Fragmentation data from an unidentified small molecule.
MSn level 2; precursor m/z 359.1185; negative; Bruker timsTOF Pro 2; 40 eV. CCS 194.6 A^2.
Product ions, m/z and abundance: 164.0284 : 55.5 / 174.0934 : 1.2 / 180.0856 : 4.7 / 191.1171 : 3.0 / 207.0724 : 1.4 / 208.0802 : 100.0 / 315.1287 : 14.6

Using [M-H]-, the arithmetic 359.1185 + 1.0073 gives 360.1258 Da for M.
Taking C17H20N4O3S from the 96 candidates at 10 ppm (+0.5 ppm error, RDBE 10).
Explained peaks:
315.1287 C16H19N4OS-, loss of carbon dioxide (CO2)
164.0284 C7H6N3S-, loss of C10H13NO3
We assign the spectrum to 1-[2-(1-methyl-1H-pyrazol-4-yl)-1,3-thiazole-5-carbonyl]-octahydro-1H-indole-2-carboxylic acid, formula C17H20N4O3S, SMILES Cn1cc(-c2ncc(C(=O)N3C(C(=O)O)CC4CCCCC43)s2)cn1.
